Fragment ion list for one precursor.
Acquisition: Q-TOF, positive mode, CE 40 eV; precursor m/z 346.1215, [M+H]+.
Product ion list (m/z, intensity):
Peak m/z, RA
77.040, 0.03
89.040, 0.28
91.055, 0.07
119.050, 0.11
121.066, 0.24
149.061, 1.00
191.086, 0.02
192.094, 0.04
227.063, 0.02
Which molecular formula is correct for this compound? C19H20ClNO3
Molecular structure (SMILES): COCc1cccc(C(=O)N2CCOC(c3cccc(Cl)c3)C2)c1
